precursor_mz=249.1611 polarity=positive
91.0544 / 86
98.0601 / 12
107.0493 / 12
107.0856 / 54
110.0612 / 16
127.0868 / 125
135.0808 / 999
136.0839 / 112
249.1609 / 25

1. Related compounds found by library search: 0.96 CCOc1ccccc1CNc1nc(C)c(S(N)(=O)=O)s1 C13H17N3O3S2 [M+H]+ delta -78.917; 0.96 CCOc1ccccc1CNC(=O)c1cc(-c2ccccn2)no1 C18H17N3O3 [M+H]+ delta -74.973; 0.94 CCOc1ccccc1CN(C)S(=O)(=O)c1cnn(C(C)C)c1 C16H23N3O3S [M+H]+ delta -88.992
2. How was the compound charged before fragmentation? [M+H]+
3. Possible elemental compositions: C11H21FN2O3 (+0.8 ppm), C13H25ClO2 (-2.0 ppm), C14H20N2O2 (+5.4 ppm), C9H18F2N6 (-9.2 ppm); 8 CHNOPSFCl formulas within 10 ppm
4. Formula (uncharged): C14H20N2O2
5. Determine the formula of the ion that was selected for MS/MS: C14H21N2O2+
6. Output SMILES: CCOc1ccccc1CNC1CCC(=O)NC1
7. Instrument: Bruker timsTOF Pro 2
8. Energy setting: 20 eV
9. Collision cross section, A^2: 153.0
